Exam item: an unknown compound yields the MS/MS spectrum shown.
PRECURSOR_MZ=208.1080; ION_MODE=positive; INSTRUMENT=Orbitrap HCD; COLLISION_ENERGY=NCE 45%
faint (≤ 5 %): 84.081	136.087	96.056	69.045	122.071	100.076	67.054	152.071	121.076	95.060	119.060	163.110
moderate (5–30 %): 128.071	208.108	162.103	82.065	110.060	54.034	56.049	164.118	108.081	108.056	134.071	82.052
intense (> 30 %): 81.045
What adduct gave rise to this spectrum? [M+H]+
If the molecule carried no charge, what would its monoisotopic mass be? 207.1008
State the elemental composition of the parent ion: C10H14N3O2+
Major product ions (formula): 162.103 C9H12N3+; 128.071 C6H10NO2+; 110.060 C6H8NO+; 82.065 C5H8N+; 81.045 C4H5N2+
Which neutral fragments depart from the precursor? CH2O2 (formic acid (or H2O + CO)) to 162.103
Anyone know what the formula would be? C10H13N3O2
Key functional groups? carboxylic acid; piperidine
Q: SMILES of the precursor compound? O=C(O)C1CCCN(c2cnccn2)C1
